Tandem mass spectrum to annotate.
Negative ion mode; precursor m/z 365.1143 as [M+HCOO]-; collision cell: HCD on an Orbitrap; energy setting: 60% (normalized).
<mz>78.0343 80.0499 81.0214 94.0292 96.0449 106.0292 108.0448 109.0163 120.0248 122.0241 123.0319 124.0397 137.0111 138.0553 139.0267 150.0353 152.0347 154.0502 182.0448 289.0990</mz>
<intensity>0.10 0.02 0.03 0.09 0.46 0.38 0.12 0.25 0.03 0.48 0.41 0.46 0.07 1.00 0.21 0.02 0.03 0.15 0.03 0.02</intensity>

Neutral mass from [M+HCOO]-: 365.1143 - 44.9982 = 320.1161 Da.
Formula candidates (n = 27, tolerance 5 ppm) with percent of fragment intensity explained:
C9H14F2N8O3 +1.3 ppm, 100%
C16H17FN2O4 -3.6 ppm, 100%
C14H16F4N2O2 +4.1 ppm, 100%
Peak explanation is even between C16H17FN2O4 and C9H14F2N8O3. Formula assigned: C16H17FN2O4 (-3.6 ppm, RDBE 9).
Observed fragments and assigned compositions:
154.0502 C7H8NO3-, loss of C10H10FNO3
139.0267 C6H5NO3-, loss of C11H13FNO3
138.0553 C7H8NO2-, loss of C10H10FNO4
124.0397 C6H6NO2-, loss of C11H12FNO4
123.0319 C6H5NO2-, loss of C11H13FNO4
122.0241 C6H4NO2-, loss of C11H14FNO4
109.0163 C5H3NO2-, loss of C12H15FNO4
106.0292 C6H4NO-, loss of C11H14FNO5
96.0449 C5H6NO-, loss of C12H12FNO5
The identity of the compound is c1(CNC(=O)Cn2cc(OC)c(=O)cc2CO)ccc(F)cc1, formula C16H17FN2O4.
Remember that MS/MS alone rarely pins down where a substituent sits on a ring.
